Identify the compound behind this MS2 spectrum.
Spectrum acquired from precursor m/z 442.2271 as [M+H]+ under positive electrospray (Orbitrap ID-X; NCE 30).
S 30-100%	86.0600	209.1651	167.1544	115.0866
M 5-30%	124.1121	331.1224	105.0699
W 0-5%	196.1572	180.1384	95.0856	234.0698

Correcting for [M+H]+, the parent compound comes out at 442.2271 - 1.0073 = 441.2198 Da.
Formula: C23H31N5O2S, -0.1 ppm, RDBE 11 (one of 52 candidates at 5 ppm).
With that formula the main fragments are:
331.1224 C16H19N4O2S+, loss of C7H13N
209.1651 C12H21N2O+, loss of C11H11N3OS
196.1572 C11H20N2O+, loss of C12H12N3OS
180.1384 C11H18NO+, loss of C12H14N4OS
167.1544 C10H19N2+, loss of C13H13N3O2S
124.1121 C8H14N+, loss of C15H18N4O2S
115.0866 C5H11N2O+, loss of C18H21N3OS
105.0699 C8H9+, loss of C15H23N5O2S
86.0600 C4H8NO+, loss of C19H24N4OS
Taken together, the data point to CC(=O)N1CCN(Cc2nnc(C(=O)NCc3ccc(C)cc3)s2)CC12CCCCC2 (C23H31N5O2S).
